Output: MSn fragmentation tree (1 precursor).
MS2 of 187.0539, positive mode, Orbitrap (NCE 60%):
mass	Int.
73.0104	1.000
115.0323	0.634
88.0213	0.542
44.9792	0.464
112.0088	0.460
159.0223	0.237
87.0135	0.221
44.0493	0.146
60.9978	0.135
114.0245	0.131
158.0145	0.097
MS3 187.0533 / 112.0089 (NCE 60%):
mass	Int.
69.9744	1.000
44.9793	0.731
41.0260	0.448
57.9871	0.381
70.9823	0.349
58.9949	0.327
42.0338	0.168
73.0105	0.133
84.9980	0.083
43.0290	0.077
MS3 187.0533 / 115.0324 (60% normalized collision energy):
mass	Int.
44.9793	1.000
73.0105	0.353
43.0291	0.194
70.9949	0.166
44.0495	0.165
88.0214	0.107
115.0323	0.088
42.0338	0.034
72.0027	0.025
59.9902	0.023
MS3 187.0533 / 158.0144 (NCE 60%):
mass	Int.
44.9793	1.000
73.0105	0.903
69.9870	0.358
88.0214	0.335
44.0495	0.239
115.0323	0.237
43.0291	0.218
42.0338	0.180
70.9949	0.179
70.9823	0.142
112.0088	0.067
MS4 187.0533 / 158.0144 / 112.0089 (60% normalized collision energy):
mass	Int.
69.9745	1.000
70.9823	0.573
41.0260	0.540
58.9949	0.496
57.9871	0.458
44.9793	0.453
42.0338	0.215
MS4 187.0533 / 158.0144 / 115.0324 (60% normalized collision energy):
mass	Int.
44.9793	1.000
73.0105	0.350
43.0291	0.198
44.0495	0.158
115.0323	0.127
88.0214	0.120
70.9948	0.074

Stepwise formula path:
C7H11N2O2S+, minus C3H7O2 gives C4H4N2S+
C7H11N2O2S+, minus C3H4O2 gives C4H7N2S+
C7H11N2O2S+, minus C2H5 gives C5H6N2O2S+, minus CH2O2 gives C4H4N2S+
ADDUCT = [M+H]+
FORMULA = C7H10N2O2S
SMILES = C(=O)(O)c1sc(NCC)nc1C
